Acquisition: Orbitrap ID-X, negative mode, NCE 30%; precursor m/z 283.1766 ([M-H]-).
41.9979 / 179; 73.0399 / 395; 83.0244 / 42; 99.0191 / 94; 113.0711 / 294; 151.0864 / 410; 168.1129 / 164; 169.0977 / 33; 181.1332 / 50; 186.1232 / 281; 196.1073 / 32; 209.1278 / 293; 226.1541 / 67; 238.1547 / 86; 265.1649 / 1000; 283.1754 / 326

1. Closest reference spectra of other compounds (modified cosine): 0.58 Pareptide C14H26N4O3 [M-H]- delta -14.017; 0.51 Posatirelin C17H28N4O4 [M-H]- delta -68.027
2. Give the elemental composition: C13H24N4O3
3. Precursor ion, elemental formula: C13H23N4O3-
4. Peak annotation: 265.1649 C13H21N4O2-; 209.1278 C11H17N2O2-; 151.0864 C8H11N2O-; 113.0711 C5H9N2O-; 73.0399 C2H5N2O-
5. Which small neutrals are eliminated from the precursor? H2O (water) to 265.1649
6. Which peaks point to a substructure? 41.9979 = cyanate
7. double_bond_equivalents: 4
8. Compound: Melanostatin
9. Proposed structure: CC(C)CC(NC(=O)C1CCCN1)C(=O)NCC(N)=O
